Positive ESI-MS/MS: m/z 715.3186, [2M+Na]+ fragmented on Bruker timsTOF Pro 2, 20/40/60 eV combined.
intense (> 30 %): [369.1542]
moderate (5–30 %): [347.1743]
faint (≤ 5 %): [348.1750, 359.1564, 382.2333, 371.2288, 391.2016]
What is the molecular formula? C17H22N4O4
